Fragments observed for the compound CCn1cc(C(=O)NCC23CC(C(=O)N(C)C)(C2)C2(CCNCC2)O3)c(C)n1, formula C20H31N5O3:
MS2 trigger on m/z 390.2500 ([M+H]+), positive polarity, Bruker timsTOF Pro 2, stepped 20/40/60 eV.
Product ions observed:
above 30% of base peak:
137.072 [C7H9N2O+]; 109.040 [C5H5N2O+]
5-30%:
390.251 [C20H32N5O3+]; 372.239 [C20H30N5O2+]; 345.193 [C18H25N4O3+]; 327.181 [C18H23N4O2+]; 174.092 [C11H12NO+]; 146.097 [C10H12N+]
below 5%:
361.224 [C19H29N4O3+]; 272.140 [C15H18N3O2+]; 136.076 [C8H10NO+]
Collision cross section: 202.8
